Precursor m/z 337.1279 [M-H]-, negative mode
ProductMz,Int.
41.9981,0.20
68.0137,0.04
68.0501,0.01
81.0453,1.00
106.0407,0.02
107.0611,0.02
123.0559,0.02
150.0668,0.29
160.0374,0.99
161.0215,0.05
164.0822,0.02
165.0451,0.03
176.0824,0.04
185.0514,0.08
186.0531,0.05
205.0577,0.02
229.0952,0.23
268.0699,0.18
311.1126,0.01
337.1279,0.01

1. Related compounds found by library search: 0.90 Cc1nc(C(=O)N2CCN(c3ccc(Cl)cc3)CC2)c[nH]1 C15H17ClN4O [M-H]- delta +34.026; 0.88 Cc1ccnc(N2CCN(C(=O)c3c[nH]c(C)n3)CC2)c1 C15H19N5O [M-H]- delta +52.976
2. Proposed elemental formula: C16H17F3N4O
3. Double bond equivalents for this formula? 9
4. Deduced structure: n1cc(C(=O)N2CCN(c3cccc(C(F)(F)F)c3)CC2)[nH]c1C
5. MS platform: Orbitrap ID-X
6. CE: NCE 45%
